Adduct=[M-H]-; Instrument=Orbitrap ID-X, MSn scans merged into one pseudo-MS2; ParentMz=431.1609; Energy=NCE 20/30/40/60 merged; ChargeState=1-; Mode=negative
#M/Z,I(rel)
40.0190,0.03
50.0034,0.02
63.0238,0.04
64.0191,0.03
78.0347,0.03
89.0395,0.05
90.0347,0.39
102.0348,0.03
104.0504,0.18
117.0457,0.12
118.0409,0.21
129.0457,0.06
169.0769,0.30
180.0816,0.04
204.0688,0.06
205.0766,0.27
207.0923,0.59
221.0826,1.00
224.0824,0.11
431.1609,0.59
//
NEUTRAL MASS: 432.1699
PRECURSOR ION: C26H19N6O-
FRAGMENTS: 221.0826 C13H9N4-; 169.0769 C11H9N2-; 117.0457 C7H5N2-
FORMULA: C26H20N6O
RDBE: 20
GROUPS: amide; benzene ring; pyridine
SMILES: O=C(Cn1nnc(-c2ccncc2)c1-c1ccccc1)Nc1ccc(-c2ccccc2)cn1
NAME: IWP-O1
